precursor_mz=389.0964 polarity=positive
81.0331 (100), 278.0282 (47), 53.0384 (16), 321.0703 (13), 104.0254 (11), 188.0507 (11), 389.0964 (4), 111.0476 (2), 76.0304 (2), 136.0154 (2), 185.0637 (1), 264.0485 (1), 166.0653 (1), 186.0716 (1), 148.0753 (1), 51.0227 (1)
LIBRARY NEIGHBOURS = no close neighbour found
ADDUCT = [M+H]+
FORMULA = C19H17FN2O4S
FRAGMENTS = 321.0703 C15H14FN2O3S+; 278.0282 C13H9FNO3S+; 104.0254 C7H4O+; 81.0331 C5H5O+; 53.0384 C4H5+
SMILES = C(=O)(c1cccc(S(=O)(=O)Nc2ccccc2F)c1)N(C)Cc1ccco1
INSTRUMENT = Orbitrap ID-X
COLLISION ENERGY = stepped or merged NCE 15/20/60
